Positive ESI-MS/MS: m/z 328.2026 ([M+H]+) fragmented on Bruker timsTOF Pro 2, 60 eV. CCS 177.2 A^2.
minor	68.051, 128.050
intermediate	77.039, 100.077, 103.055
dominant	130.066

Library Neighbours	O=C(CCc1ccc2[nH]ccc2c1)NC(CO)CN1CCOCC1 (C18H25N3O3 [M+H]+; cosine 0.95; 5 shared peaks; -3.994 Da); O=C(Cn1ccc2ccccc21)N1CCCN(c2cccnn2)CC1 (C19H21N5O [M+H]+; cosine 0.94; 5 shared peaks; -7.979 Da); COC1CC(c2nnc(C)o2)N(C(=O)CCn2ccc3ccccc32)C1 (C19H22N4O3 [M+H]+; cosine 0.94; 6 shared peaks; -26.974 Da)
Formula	C19H25N3O2
Fragments	130.066 C9H8N+, 100.077 C5H10NO+, 77.039 C6H5+
Name	7-{[(2S,4S)-4-methoxy-2-(pyrrolidine-1-carbonyl)pyrrolidin-1-yl]methyl}-1H-indole
Smiles	N1(C(=O)C2CC(OC)CN2Cc2cccc3cc[nH]c23)CCCC1
